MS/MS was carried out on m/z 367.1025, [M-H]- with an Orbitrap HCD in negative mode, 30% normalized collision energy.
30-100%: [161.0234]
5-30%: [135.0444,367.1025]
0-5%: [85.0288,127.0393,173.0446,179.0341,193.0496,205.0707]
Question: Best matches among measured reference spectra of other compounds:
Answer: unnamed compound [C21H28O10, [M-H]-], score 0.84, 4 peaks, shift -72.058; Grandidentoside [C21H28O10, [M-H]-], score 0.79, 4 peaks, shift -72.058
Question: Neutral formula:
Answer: C17H20O9
Question: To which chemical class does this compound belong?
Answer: Alcohols and polyols
Question: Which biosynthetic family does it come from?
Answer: Shikimates and Phenylpropanoids / Phenylpropanoids (C6-C3) / Cinnamic acids and derivatives
Question: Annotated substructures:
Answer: ester, phenol, alcohol, methoxy, benzene ring
Question: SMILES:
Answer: OC1C(O)CC(O)(C(=O)OC)CC1OC(=O)C=Cc1ccc(O)c(O)c1
Question: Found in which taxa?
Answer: Sinoadina racemosa, Chimarrhis turbinata, Centaurea bracteata, among others
